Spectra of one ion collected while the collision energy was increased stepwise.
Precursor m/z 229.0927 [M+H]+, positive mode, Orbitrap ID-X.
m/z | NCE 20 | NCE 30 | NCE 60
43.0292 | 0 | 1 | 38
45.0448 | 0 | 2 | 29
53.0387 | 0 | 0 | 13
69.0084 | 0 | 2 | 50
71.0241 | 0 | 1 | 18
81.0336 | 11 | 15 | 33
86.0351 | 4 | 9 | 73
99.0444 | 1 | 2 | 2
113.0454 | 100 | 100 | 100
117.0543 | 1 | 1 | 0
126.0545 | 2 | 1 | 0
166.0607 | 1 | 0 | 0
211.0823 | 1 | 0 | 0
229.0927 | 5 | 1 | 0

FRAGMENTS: 113.0454 C3H5N4O+; 81.0336 C5H5O+; 53.0387 C4H5+
FORMULA: C8H12N4O4
CLASS: Triazinones
SMILES: Nc1ncn(C2CC(O)C(CO)O2)c(=O)n1
NAME: Decitabine
